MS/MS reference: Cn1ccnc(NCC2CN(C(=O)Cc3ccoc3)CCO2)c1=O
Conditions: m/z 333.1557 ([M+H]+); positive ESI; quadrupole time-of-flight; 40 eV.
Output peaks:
74.061 2 C3H8NO+
80.050 3 C5H6N+
81.034 17 C5H5O+
100.076 20 C5H10NO+
109.029 12 C6H5O2+
111.056 6 C5H7N2O+
126.067 5 C5H8N3O+
136.088 3 C7H10N3+
138.067 39 C6H8N3O+
152.083 5 C7H10N3O+
153.055 5 C8H9O3+
164.082 100 C8H10N3O+
182.093 37 C8H12N3O2+
225.136 49 C10H17N4O2+
251.115 3 C11H15N4O3+
333.156 6 C16H21N4O4+
CCS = 174.9
